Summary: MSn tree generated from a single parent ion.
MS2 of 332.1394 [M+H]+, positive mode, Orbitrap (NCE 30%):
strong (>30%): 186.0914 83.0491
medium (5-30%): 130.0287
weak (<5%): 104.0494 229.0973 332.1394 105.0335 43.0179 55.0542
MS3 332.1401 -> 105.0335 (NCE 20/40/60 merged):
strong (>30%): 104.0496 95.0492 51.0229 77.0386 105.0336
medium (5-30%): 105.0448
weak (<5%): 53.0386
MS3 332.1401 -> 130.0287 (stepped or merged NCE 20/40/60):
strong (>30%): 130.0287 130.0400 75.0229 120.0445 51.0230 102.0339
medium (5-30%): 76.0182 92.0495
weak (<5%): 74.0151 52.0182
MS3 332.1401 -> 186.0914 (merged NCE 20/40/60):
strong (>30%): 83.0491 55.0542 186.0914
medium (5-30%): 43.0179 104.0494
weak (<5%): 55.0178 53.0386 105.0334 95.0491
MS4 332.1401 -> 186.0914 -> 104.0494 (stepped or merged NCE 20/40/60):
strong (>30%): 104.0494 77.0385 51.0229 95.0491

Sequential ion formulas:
C20H18N3O2+ -(C13H13N3O)-> C7H5O+
C20H18N3O2+ -(C12H14N2O)-> C8H4NO+
C20H18N3O2+ -(C8H6N2O)-> C12H12NO+ -(C5H6O)-> C7H6N+
Q: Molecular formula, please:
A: C20H17N3O2
Q: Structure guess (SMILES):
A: Cc1oc(-c2ccccc2)nc1CCNC(=O)c1cccc(C#N)c1
